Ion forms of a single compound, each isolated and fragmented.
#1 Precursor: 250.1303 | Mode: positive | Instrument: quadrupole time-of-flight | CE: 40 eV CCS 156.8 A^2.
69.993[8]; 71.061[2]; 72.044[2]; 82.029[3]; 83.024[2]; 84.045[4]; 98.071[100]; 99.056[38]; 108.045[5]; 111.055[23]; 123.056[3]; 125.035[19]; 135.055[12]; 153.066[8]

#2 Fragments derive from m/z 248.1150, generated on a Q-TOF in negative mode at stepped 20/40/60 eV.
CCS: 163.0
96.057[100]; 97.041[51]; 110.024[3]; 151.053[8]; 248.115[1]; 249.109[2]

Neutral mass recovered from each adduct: 249.1230 from 250.1303 as [M+H]+; 249.1223 from 248.1150 as [M-H]-.
MolecularFormula:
C11H15N5O2
Identify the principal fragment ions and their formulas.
from the [M+H]+ precursor, 135.055 C7H7N2O+, 125.035 C5H5N2O2+, 111.055 C5H7N2O+, 99.056 C4H7N2O+, 98.071 C4H8N3+
SMILES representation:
Cc1nc(C)n(CCC(=O)Nc2cc(C)on2)n1
